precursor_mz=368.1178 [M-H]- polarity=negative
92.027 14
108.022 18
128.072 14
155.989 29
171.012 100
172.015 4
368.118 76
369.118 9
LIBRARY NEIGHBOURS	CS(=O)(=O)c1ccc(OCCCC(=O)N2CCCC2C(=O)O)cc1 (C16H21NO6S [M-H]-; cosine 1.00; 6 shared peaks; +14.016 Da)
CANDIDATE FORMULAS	C17H23NO6S (+1.3 ppm), C18H19N5O2S (-2.4 ppm), C10H20FN7O5S (+5.4 ppm), C13H23NO11 (-5.5 ppm), C13H17ClFN9O (+6.0 ppm); 90 CHNOPSFCl formulas within 10 ppm
FORMULA	C17H23NO6S
PRECURSOR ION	C17H22NO6S-
FRAGMENTS	171.012 C7H7O3S-; 155.989 C6H4O3S-; 108.022 C6H4O2-
SMILES	CC1(C(=O)O)CCN(C(=O)CCCOc2ccc(S(C)(=O)=O)cc2)C1
INSTRUMENT	Bruker timsTOF Pro 2
COLLISION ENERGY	stepped 20/40/60 eV
CCS	180.7
